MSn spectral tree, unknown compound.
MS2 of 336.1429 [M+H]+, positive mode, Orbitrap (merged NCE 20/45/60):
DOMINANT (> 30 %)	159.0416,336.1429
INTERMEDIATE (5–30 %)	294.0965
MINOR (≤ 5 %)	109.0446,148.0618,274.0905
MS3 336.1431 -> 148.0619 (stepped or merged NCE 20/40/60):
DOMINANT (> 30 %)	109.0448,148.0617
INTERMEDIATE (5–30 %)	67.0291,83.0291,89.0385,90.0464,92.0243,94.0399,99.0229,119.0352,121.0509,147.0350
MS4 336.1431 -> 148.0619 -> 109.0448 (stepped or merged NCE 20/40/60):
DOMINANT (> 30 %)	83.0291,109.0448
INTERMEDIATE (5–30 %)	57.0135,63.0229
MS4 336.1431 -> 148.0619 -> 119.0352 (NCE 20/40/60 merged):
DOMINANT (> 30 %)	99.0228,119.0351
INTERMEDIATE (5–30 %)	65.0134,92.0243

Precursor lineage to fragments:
C16H17F3N5+ -(C10H11F3)-> C6H6N5+ -(CH3N)-> C5H3N4+
Formula: C16H16F3N5
Class: Imidazopyrimidines / Purines and purine derivatives
Smiles: CC(C)n1cnc2c(NCc3cccc(C(F)(F)F)c3)ncnc21
Name: Longdaysin
